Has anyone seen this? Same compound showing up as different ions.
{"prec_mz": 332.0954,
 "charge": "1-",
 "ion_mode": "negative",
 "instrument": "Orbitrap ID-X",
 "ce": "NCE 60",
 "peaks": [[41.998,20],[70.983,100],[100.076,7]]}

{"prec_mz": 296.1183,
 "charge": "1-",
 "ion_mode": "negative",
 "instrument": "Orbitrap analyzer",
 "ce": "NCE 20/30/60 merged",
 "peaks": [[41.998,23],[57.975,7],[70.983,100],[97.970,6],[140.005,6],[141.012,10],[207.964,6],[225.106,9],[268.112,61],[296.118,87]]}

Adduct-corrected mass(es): 297.1260 from 332.0954 as [M+Cl]-, 297.1256 from 296.1183 as [M-H]-.
1. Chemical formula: C12H19N5O2S
2. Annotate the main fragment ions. from the [M-H]- precursor, 41.998 CNO-
3. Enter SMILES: CC(C)(C)C(=O)N1CCN(C(=O)Nc2cnns2)CC1
